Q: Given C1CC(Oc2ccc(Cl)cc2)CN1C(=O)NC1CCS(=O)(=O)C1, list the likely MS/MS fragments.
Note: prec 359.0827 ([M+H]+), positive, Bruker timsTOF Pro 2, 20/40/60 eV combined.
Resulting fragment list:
224.0477: 100% C11H11ClNO2+
153.0104: 46% C8H6ClO+
125.0155: 35% C7H6Cl+
196.0162: 31% C9H7ClNO2+
126.9949: 20% C6H4ClO+
98.9998: 14% C5H4Cl+
146.0726: 14%
359.0826: 14% C15H20ClN2O4S+
181.0416: 9% C10H10ClO+
141.0105: 8% C7H6ClO+
198.0684: 7% C10H13ClNO+
145.0650: 7% C10H9O+
207.0209: 5% C11H8ClO2+
111.0001: 4% C6H4Cl+
131.0496: 4% C9H7O+
117.0703: 3% C9H9+
